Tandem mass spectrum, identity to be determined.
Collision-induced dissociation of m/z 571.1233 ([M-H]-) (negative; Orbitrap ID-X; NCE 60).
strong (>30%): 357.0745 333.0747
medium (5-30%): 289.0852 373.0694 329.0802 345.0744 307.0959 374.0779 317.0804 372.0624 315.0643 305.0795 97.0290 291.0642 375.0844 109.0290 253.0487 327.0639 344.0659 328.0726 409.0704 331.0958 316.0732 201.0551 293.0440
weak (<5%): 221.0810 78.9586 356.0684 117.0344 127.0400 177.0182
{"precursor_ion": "C31H23O11-", "fragments": "357.0745 C22H13O5-, 333.0747 C20H13O5-, 289.0852 C19H13O3-", "formula": "C31H24O11", "class": "1-benzopyrans", "groups": "ester, ketone, phenol, alcohol, methoxy, benzene ring", "smiles": "C1CC(=O)C2=C(O)c3c(cc4c(c3O)C3C=CC5(C4)C(=O)c4cc(C)cc(O)c4C(O)=C5C3=O)OC2(C(=O)OC)C1O", "name": "Xanthoquinodin A1", "main_family": "Chaetomiaceae"}
